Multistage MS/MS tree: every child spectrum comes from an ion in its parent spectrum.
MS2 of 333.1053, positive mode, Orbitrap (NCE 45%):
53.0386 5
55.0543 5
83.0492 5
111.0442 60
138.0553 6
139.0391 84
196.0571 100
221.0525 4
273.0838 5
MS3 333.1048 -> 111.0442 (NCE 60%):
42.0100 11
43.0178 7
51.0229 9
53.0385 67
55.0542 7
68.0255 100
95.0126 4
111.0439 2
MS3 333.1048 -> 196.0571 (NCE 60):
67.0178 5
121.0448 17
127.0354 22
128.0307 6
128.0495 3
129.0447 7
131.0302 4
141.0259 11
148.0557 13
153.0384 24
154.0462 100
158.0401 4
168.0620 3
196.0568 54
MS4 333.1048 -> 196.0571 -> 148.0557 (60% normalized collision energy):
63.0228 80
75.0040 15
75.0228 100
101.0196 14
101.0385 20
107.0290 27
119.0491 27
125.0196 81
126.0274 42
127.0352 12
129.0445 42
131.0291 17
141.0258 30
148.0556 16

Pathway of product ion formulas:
C17H15F2N2O3+ -(C11H8F2N2O)-> C6H7O2+
1. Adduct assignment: [M+H]+
2. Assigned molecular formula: C17H14F2N2O3
3. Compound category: Haloquinolines
4. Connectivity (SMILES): COCc1ccc(C(=O)Nc2cc(C)nc3c(F)cc(F)cc23)o1
